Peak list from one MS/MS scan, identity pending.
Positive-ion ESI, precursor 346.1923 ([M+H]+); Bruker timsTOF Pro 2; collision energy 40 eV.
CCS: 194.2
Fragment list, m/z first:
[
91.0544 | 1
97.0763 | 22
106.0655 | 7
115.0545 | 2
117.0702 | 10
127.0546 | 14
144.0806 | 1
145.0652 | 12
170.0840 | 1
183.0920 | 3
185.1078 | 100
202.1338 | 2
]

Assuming [M+H]+, subtracting the adduct gives 346.1923 - 1.0073 = 345.1850 Da for the neutral.
10 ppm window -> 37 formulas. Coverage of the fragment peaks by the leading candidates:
C9H22F3N9O2 +0.5 ppm, 80%
C19H24FN3O2 -0.7 ppm, 98%
C22H23N3O +2.6 ppm, 98%
C15H20FN9 +7.1 ppm, 93%
C19H27N3OS -7.1 ppm, 98%
Candidate C22H23N3O preferred (+2.6 ppm, RDBE 13); candidates such as C19H24FN3O2 achieve the same coverage only with more heteroatom kinds.
Key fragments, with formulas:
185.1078 C12H13N2+, loss of C10H11NO
145.0652 C10H9O+, loss of C12H15N3
127.0546 C10H7+, loss of C12H17N3O
117.0702 C9H9+, loss of C13H15N3O
106.0655 C7H8N+, loss of C15H16N2O
97.0763 C5H9N2+, loss of C17H15NO
Fragment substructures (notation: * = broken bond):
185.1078 *C(Cc1nccn1C)c1ccccc1
145.0652 *C(=O)C1CC1c1ccccc1
117.0702 *C1CC1c1ccccc1
106.0655 *NC(*)c1ccccc1
Annotated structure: N-[2-(1-methyl-1H-imidazol-2-yl)-1-phenylethyl]-2-phenylcyclopropane-1-carboxamide (C22H23N3O), Cn1ccnc1CC(NC(=O)C1CC1c1ccccc1)c1ccccc1
